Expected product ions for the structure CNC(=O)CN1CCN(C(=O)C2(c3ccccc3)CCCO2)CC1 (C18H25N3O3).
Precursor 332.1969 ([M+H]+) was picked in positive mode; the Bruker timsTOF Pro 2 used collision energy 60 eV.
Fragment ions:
mz,intensity
77.0390,28
105.0339,100
147.0813,14
Ion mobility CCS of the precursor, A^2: 181.4
